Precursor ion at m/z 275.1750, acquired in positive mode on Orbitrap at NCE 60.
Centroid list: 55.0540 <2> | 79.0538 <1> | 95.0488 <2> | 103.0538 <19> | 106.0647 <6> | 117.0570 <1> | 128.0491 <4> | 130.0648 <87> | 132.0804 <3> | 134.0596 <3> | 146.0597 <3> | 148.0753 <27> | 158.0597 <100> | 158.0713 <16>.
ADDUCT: [M+H]+
FORMULA: C16H22N2O2
RDBE: 7
SMILES: CCC(C)C(CO)NC(=O)c1ccc2ccn(C)c2c1
